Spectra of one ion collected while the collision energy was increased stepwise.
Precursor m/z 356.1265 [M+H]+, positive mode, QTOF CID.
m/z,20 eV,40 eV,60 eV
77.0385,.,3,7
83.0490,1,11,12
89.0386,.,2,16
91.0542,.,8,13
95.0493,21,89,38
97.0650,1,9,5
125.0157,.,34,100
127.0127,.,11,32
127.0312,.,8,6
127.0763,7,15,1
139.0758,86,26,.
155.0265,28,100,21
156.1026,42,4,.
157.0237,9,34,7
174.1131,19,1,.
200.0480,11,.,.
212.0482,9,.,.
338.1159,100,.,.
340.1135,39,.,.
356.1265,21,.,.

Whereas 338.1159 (C17H21ClNO4+) is the most intense fragment under gentle conditions, 125.0157 (C7H6Cl+) prevails under harsh ones.
{"fragments": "338.1159 C17H21ClNO4+, 200.0480 C9H11ClNO2+, 174.1131 C8H16NO3+, 156.1026 C8H14NO2+, 155.0265 C8H8ClO+, 139.0758 C8H11O2+, 127.0763 C7H11O2+, 125.0157 C7H6Cl+", "formula": "C17H22ClNO5", "smiles": "COc1ccc(Cl)cc1CC(=O)NCC(C(=O)O)C1CCOCC1"}
